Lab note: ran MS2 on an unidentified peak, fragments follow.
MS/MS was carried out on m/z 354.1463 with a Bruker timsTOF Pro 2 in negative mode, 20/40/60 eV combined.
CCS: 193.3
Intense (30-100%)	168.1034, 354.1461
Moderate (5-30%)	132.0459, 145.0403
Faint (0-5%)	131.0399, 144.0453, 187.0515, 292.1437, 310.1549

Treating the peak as [M-H]- leaves a neutral of 354.1463 + 1.0073 = 355.1536 Da.
A 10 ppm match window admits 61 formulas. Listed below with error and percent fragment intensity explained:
C12H21N9O2S -0.9 ppm, 99%
C19H21N3O4 +1.0 ppm, 98%
C14H22ClN7O2 +3.5 ppm, 99%
C13H22N7O3P +3.9 ppm, 99%
Candidate C19H21N3O4 preferred (+1.0 ppm, RDBE 11); candidates such as C12H21N9O2S achieve the same coverage only with more heteroatom kinds.
Here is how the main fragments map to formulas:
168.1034 C9H14NO2-, loss of C10H6N2O2
145.0403 C8H5N2O-, loss of C11H15NO3
132.0459 C8H6NO-, loss of C11H14N2O3
The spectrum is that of 1-[2-(1-oxo-1,2-dihydrophthalazin-2-yl)acetyl]-octahydro-1H-indole-2-carboxylic acid, C19H21N3O4, SMILES O=C(O)C1CC2CCCCC2N1C(=O)Cn1ncc2ccccc2c1=O.
